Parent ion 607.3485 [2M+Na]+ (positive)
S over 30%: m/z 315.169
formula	C16H24N2O3
fragments	315.169 C16H24N2NaO3+
instrument	Bruker timsTOF Pro 2
collision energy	20 eV
ccs	246.1
